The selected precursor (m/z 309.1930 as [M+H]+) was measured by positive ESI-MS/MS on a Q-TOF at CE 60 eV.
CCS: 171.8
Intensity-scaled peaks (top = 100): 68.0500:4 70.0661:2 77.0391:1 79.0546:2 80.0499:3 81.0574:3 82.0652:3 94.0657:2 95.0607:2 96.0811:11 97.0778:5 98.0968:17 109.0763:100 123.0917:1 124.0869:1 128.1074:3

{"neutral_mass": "308.1848", "formula": "C15H24N4O3", "rdbe": "6", "smiles": "n1(C)nc(C)cc1CNC(=O)CN1CCCCC(OC)C1=O", "name": "N-[(1,3-dimethyl-1H-pyrazol-5-yl)methyl]-2-(3-methoxy-2-oxoazepan-1-yl)acetamide"}
